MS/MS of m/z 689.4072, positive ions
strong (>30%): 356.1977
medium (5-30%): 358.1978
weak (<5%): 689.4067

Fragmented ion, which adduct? [2M+Na]+
Predicted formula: C15H31N3O3S
Calculate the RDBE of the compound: 2
Instrument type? Bruker timsTOF Pro 2
Which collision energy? 20 eV
CCS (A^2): 250.3
